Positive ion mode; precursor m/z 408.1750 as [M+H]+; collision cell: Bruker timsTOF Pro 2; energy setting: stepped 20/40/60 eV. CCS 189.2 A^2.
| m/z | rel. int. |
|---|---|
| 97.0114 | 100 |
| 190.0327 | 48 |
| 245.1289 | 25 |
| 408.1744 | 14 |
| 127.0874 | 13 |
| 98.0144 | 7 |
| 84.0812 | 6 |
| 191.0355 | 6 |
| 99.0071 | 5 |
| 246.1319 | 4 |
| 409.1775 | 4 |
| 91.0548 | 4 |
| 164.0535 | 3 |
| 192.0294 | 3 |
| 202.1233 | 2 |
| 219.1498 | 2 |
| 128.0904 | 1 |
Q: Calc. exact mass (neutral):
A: 407.1667
Q: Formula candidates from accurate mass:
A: C16H25N9S2 (+0.7 ppm), C23H25N3O2S (+2.4 ppm), C14H29Cl2F2N5O2 (+2.7 ppm), C15H30ClN7S2 (-3.8 ppm), C13H27ClN9O2P (-9.0 ppm); 131 CHNOPSFCl formulas within 10 ppm
Q: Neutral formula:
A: C23H25N3O2S
Q: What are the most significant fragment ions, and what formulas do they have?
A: 245.1289 C14H17N2O2+; 190.0327 C10H8NOS+; 127.0874 C6H11N2O+; 97.0114 C5H5S+; 84.0812 C5H10N+
Q: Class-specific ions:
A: 91.0548 = benzyl/tropylium, 84.0812 = tetrahydropyridinium (piperidine type)
Q: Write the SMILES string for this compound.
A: c1(CC(=O)N2CCCC(NC(=O)c3cccn3Cc3cccs3)C2)ccccc1
